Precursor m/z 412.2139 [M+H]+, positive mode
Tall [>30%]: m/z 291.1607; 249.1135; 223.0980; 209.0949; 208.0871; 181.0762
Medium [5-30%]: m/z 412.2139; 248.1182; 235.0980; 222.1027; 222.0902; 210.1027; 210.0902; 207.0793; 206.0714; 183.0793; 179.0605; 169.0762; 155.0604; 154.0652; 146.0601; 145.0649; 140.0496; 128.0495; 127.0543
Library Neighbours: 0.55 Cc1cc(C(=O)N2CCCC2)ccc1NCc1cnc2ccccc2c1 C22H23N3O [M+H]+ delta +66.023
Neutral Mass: 411.2059
Candidate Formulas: C25H25N5O (+1.7 ppm), C21H30FNO6 (+2.2 ppm), C23H30N3O2P (-2.3 ppm), C18H35Cl2N3O3 (+2.6 ppm), C24H29NO5 (+5.0 ppm); 38 CHNOPSFCl formulas within 5 ppm
Formula: C25H25N5O
Precursor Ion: C25H26N5O+
Class: Pyrroles / Substituted pyrroles
Smiles: O=C(Cn1cc(-c2ccccc2)c2ncnc(N3CCCCC3)c21)Nc1ccccc1
Name: N-PHENYL-2-[7-PHENYL-4-(PIPERIDIN-1-YL)-5H-PYRROLO[3,2-D]PYRIMIDIN-5-YL]ACETAMIDE
Instrument: Orbitrap ID-X, MSn scans merged into one pseudo-MS2
Collision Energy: stepped or merged NCE 20/40/60
